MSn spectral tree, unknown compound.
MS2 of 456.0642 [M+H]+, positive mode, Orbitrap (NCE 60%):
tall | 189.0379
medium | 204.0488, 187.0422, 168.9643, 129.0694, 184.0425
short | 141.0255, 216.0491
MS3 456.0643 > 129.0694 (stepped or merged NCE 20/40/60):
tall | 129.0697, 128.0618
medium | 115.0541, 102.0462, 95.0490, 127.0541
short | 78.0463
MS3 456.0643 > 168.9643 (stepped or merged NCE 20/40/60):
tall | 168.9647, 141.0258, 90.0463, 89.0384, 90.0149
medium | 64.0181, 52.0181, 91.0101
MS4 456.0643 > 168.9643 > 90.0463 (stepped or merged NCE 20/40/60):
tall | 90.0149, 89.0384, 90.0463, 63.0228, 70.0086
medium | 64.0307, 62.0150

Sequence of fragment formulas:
C18H18BrF3N5O+ -(C8H9BrF3N5O)-> C10H9+
C18H18BrF3N5O+ -(C11H12F3N5O)-> C7H6Br+
{"formula": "C18H17BrF3N5O", "smiles": "FC(F)(F)c1nnc2ccc(NCC3(c4cccc(Br)c4)CCOCC3)nn12"}
